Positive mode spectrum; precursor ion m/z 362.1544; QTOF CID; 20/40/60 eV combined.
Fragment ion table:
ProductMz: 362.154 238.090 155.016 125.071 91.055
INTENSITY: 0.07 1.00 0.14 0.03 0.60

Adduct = [M+H]+
Candidate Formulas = C14H22F2N5O2P (-2.2 ppm), C18H23N3O3S (+3.1 ppm), C16H25F2N3S2 (+3.7 ppm), C15H21F2N3O5 (+6.1 ppm), C17H22F3NO4 (-8.2 ppm); 76 CHNOPSFCl formulas within 10 ppm
Formula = C18H23N3O3S
Smiles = Cc1cccc(S(=O)(=O)N2CCCCC2c2nnc(C3CCC3)o2)c1
